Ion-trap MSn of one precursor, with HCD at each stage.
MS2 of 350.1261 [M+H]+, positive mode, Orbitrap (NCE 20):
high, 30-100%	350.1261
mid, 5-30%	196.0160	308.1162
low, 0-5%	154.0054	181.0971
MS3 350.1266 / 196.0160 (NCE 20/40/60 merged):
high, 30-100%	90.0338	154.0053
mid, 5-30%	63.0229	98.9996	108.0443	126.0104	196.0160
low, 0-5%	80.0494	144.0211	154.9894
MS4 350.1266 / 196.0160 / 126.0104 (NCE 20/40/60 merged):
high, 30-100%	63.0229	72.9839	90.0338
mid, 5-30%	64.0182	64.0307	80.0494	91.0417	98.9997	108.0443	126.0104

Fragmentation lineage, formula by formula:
C17H21ClN3O3+, minus C8H14N2O gives C9H7ClNO2+, minus C3H2O2 gives C6H5ClN+
{"formula": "C17H20ClN3O3", "smiles": "CC(=O)Nc1ccc(C(=O)N2CCC3(CC2)CNC(=O)C3)cc1Cl"}
